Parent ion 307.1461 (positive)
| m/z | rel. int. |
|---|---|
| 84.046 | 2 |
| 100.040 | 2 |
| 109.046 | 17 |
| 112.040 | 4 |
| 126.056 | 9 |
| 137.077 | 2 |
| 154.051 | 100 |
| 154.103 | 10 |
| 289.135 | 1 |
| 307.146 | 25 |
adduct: [M+H]+
neutral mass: 306.1380
candidate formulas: C16H19FN2O3 (+2.8 ppm), C16H22N2O2S (-4.5 ppm), C13H23ClF4O (+4.8 ppm), C16H19F5 (-6.1 ppm), C13H20F6O (-9.8 ppm); 34 CHNOPSFCl formulas within 10 ppm
formula: C16H19FN2O3
fragments: 154.103 C9H13FN+, 154.051 C7H8NO3+, 109.046 C7H6F+
groups: amide; imide; benzene ring; aryl fluoride
smiles: O=C(CCN1C(=O)CCC1=O)NCCCc1cccc(F)c1
instrument: Bruker timsTOF Pro 2
collision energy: stepped 20/40/60 eV
ccs: 166.2
